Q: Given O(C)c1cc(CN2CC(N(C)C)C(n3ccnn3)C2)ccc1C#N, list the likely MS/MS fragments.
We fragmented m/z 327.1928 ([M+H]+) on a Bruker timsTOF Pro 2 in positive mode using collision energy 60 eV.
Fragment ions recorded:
peakList <- data.frame(m_z = c(77.0393, 81.0455, 83.0611, 84.0815, 89.0392, 91.0549, 95.0612, 96.0690, 97.0763, 103.0424, 105.0344, 111.0929, 116.0504, 118.0660, 131.0377, 146.0614),
  I = c(0.20, 0.51, 0.23, 0.10, 0.43, 0.26, 0.10, 0.20, 0.11, 0.18, 0.12, 0.08, 0.40, 0.20, 0.06, 1.00),
  assignment = c("C6H5+", "C4H5N2+", "C4H7N2+", "C5H10N+", "C7H5+", "C7H7+", NA, "C5H8N2+", "C5H9N2+", "C7H5N+", "C7H5O+", "C6H11N2+", "C8H6N+", "C8H8N+", NA, "C9H8NO+"))
CCS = 185.0
